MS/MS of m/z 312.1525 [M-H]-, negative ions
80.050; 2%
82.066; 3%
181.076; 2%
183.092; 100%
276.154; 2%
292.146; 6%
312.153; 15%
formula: C18H20FN3O
neutral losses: FH (hydrogen fluoride) to 292.146
rdbe: 10
groups: urea; benzene ring; pyridine
smiles: Cc1cc(NC(=O)NC2CC(C)(F)C2)ccc1-c1ccncc1
instrument: Orbitrap ID-X
collision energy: stepped or merged NCE 15/20/60
